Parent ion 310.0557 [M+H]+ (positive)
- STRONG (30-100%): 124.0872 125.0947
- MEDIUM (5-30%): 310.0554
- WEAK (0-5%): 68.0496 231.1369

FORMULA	C13H16BrN3O
NEUTRAL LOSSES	Br (a bromine radical) to 231.1369
SMILES	CCc1nnc(COc2ccc(Br)cc2C)n1C
INSTRUMENT	Bruker timsTOF Pro 2
COLLISION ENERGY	stepped 20/40/60 eV
CCS	167.7
